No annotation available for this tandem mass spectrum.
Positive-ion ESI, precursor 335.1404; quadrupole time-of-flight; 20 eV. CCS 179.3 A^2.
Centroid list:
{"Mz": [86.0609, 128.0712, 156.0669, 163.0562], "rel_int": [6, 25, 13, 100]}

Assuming [M+H]+, what neutral mass results? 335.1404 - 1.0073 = 334.1331 Da.
formula_candidates=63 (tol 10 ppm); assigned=C17H19FN2O4; error=+0.7 ppm; rdbe=9
Here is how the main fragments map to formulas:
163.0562 C10H8FO+, loss of C7H12N2O3
128.0712 C6H10NO2+, loss of C11H10FNO2
86.0609 C4H8NO+, loss of C13H12FNO3
Candidate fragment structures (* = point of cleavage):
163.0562 *Cc1oc2ccc(F)cc2c1C
128.0712 *C1CC(O)CN1C(C)=O
86.0609 *C1CC(O)CN1*
Identity: (2R,4R)-1-acetyl-N-[(5-fluoro-3-methyl-1-benzofuran-2-yl)methyl]-4-hydroxypyrrolidine-2-carboxamide, C17H19FN2O4, structure CC(=O)N1CC(O)CC1C(=O)NCc1oc2ccc(F)cc2c1C.
